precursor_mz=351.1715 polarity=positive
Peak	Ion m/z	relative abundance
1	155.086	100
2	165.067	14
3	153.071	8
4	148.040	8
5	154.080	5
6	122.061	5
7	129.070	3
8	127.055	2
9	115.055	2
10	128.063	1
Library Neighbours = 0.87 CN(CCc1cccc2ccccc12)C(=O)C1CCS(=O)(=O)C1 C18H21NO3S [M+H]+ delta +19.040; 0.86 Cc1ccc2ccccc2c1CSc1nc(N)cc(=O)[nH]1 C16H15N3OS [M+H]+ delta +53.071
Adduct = [M+H]+
Formula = C21H22N2O3
Groups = ester; amide; methoxy; benzene ring
Smiles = c1c(C(C)NC(=O)c2c(C)[nH]c(C(=O)OC)c2C)ccc2ccccc12
Instrument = Bruker timsTOF Pro 2
Collision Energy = 40 eV
Ccs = 189.8
